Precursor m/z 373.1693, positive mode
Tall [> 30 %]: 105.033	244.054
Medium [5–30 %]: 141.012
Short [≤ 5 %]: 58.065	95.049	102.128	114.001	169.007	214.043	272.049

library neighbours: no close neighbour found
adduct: [M+H]+
formula: C19H24N4O2S
groups: amide; thioether; benzene ring
smiles: CC(C)N(C(=O)CSc1ccc(NC(=O)c2ccccc2)nn1)C(C)C
instrument: Orbitrap ID-X
collision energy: NCE 60%
